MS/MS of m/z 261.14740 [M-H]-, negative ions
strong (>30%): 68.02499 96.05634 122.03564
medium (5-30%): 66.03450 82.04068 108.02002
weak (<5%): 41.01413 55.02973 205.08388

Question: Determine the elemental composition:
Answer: C12H18N6O
Question: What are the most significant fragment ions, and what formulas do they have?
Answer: 122.03564 C5H4N3O-; 108.02002 C4H2N3O-; 96.05634 C4H6N3-; 82.04068 C3H4N3-; 68.02499 C2H2N3-
Question: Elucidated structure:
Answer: Cc1cc(NC(=O)Cn2cncn2)n(C(C)(C)C)n1
Question: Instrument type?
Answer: Orbitrap ID-X
Question: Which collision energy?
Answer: NCE 60%
